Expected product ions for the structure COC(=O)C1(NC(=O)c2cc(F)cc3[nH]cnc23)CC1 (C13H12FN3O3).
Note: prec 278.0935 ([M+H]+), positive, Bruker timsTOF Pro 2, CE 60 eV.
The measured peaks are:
strong (>30%): 108.0248 135.0359
medium (5-30%): 81.0137
weak (<5%): 162.0464
